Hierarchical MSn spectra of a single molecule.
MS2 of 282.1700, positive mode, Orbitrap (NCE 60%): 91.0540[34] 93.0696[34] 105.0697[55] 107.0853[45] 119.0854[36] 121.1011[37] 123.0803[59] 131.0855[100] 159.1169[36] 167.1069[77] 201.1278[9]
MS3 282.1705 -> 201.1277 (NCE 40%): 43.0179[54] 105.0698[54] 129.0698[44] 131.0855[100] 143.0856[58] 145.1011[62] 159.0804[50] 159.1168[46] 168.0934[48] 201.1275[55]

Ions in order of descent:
C15H24NO4+ -(CH7NO3)-> C14H17O+
{"adduct": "[M+NH4]+", "formula": "C15H20O4", "class": "Oxanes", "np_class": "Terpenoids; Sesquiterpenoids", "smiles": "C=C(C(=O)O)C1CC2(C)C(=O)CCC23OC1CC3C", "name": "Ambrosic acid"}
